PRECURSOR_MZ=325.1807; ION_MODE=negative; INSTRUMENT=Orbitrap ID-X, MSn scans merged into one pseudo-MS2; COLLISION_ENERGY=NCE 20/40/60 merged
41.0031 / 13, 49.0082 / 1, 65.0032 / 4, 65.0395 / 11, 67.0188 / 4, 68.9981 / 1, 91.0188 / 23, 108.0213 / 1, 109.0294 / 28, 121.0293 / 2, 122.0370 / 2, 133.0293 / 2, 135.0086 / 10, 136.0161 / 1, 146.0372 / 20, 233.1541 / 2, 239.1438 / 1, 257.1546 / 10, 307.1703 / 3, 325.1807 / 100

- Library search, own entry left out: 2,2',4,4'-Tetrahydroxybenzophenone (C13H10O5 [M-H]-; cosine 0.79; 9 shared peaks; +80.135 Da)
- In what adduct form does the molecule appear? [M-H]-
- Neutral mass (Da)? 326.1882
- What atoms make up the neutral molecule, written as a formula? C21H26O3
- State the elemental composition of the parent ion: C21H25O3-
- MS2 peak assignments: 146.0372 C9H6O2-, 109.0294 C6H5O2-, 91.0188 C6H3O-, 65.0395 C5H5-, 41.0031 C2HO-
- Structural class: Organooxygen compounds
- Identify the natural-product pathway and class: Polyketides / Aromatic polyketides
- In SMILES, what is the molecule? C(CCCCC(=O)c1c(O)cccc1O)CCCc1ccccc1
- What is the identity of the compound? Malabaricone a
- Most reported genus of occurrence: Myristica
